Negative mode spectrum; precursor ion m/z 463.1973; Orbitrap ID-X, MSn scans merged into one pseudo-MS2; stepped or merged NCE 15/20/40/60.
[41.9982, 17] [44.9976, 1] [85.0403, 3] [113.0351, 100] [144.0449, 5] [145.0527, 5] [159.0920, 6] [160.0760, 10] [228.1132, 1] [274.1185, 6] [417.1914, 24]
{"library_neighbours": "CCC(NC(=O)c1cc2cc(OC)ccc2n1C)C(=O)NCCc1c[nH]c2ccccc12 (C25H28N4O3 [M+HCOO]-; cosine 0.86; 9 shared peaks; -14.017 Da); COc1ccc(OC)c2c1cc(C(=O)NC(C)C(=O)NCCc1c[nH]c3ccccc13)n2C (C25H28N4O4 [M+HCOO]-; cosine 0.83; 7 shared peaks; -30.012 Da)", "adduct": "[M+HCOO]-", "formula": "C24H26N4O3", "fragments": "417.1914 C24H25N4O3-; 274.1185 C14H16N3O3-; 160.0760 C10H10NO-; 113.0351 C4H5N2O2-; 41.9982 CNO-", "class": "Organic acids and derivatives / Carboxylic acids and derivatives", "smiles": "COc1ccc2c(c1)cc(C(=O)NC(C)C(=O)NCCc1c[nH]c3ccccc13)n2C"}
